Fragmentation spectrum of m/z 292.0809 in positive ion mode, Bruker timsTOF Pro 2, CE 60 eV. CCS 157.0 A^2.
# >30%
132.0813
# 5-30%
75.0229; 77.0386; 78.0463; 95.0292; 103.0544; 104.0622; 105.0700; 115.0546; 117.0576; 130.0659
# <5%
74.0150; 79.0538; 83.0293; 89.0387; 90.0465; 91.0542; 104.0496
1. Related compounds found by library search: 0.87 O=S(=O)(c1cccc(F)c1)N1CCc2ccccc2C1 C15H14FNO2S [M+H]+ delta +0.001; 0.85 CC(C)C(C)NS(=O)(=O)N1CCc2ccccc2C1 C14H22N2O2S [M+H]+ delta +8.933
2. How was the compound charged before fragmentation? [M+H]+
3. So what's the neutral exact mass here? 291.0729
4. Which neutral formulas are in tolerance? C8H14FN7S2 (0.0 ppm), C13H8F3N5 (+1.5 ppm), C15H14FNO2S (+2.4 ppm), C15H9N5O2 (-6.9 ppm), C9H14ClF4N3O (-8.7 ppm); 41 CHNOPSFCl formulas within 10 ppm
5. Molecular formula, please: C15H14FNO2S
6. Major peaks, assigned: 132.0813 C9H10N+; 117.0576 C8H7N+; 105.0700 C8H9+
7. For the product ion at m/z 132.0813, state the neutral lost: C6H5FO2S
8. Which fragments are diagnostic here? 77.0386 = phenyl
9. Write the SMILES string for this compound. O=S(=O)(c1ccccc1F)N1CCc2ccccc2C1
10. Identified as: 2-(2-fluorobenzenesulfonyl)-1,2,3,4-tetrahydroisoquinoline
